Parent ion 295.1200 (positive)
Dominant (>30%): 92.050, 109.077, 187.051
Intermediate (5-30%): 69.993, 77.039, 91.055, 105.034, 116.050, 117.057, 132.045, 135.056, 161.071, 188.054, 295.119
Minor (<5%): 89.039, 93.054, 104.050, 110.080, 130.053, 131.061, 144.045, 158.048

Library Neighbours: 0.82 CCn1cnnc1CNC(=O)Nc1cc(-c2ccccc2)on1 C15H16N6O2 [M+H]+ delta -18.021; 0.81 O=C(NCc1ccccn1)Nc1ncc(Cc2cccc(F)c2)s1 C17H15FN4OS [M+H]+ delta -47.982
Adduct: [M+H]+
Formula: C16H14N4O2
Diagnostic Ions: 77.039 = phenyl
Smiles: O=C(NCc1ccccn1)Nc1cc(-c2ccccc2)on1
Instrument: Bruker timsTOF Pro 2
Collision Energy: 20/40/60 eV combined
Ccs: 172.8
